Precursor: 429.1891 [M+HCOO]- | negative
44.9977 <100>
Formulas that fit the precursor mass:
C19H24N6O3 (-0.2 ppm), C18H32Cl2F2N2 (-0.4 ppm), C18H34ClFO3S (+2.0 ppm), C24H26F2O2 (+2.1 ppm), C24H29FOS (-3.7 ppm); 39 CHNOPSFCl formulas within 5 ppm
Which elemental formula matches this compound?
C19H24N6O3
functional_groups:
amide; lactam; pyridine; piperazine; pyrazole
Structure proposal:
Cc1c(C2OCCC2NC(=O)c2cc(N3CCNC(=O)C3)ccn2)cnn1C
Instrument:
Orbitrap ID-X
Collision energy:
NCE 15/20/60 merged
